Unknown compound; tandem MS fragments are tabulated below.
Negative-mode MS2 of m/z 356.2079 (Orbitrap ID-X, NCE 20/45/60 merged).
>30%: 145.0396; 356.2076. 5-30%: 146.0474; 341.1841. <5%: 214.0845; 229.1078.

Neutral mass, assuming [M-H]-: 356.2079 + 1.0073 = 357.2152 Da.
Tolerance 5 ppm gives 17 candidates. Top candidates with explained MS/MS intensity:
C14H27F4N5O 0.0 ppm, 23%
C11H31N7O4S -1.8 ppm, 91%
C19H27N5O2 -3.6 ppm, 100%
We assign C19H27N5O2, which fits the MS/MS peaks best (-3.6 ppm; RDBE = 9).
How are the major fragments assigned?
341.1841 C18H23N5O2-, loss of a methyl radical (CH3)
229.1078 C12H13N4O-, loss of C7H13NO
Rough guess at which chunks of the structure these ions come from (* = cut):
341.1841 *Oc1ccc2nc(CN3CCN(CC(=O)N4CCCC4)CC3)[nH]c2c1
229.1078 *Oc1ccc2nc(CN3CCN(*)CC3)[nH]c2c1
The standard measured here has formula C19H27N5O2 and structure COc1ccc2nc(CN3CCN(CC(=O)N4CCCC4)CC3)[nH]c2c1.
